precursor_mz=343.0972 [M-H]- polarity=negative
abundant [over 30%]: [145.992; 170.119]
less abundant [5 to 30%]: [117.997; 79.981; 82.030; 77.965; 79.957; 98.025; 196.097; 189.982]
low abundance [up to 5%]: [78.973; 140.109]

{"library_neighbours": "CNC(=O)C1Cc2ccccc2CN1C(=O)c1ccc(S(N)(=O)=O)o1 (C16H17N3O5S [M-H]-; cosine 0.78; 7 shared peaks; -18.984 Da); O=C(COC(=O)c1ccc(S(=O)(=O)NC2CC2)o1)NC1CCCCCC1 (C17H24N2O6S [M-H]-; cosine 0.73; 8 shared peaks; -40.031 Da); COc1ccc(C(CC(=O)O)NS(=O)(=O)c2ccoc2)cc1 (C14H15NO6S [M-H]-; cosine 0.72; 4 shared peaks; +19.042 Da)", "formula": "C14H20N2O6S", "fragments": "170.119 C9H16NO2-, 145.992 C4H4NO3S-, 117.997 C3H4NO2S-, 82.030 C4H4NO-, 79.981 H2NO2S-", "groups": "ester; amide; sulfonamide; furan", "smiles": "CC1CCC(NC(=O)COC(=O)c2ccc(S(N)(=O)=O)o2)CC1", "name": "[(4-methylcyclohexyl)carbamoyl]methyl 5-sulfamoylfuran-2-carboxylate", "instrument": "Bruker timsTOF Pro 2", "collision_energy": "40 eV", "ccs": "178.0"}
